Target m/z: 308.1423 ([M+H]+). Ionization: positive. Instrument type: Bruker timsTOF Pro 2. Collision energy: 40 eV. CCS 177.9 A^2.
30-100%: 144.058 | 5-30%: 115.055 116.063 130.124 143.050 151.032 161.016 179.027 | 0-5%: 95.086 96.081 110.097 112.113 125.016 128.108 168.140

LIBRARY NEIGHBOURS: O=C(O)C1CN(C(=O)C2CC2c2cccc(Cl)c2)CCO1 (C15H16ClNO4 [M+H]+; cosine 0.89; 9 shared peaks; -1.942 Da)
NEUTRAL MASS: 307.1339
CANDIDATE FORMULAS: C23H17N (-3.5 ppm), C17H22ClNO2 (+3.6 ppm), C7H20ClF2N7O2 (+4.9 ppm), C14H26ClNO2S (-7.3 ppm), C12H22ClF4NO (+7.9 ppm); 33 CHNOPSFCl formulas within 10 ppm
FORMULA: C17H22ClNO2
PRECURSOR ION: C17H23ClNO2+
FRAGMENTS: 179.027 C10H8ClO+; 151.032 C9H8Cl+; 130.124 C7H16NO+; 116.063 C9H8+; 115.055 C9H7+
RDBE: 7
GROUPS: amide, alcohol, benzene ring, piperidine, aryl chloride
SMILES: C1(CCO)CCN(C(=O)C2CC2c2cccc(Cl)c2)CC1
NAME: rac-2-{1-[(1R,2R)-2-(3-chlorophenyl)cyclopropanecarbonyl]piperidin-4-yl}ethan-1-ol
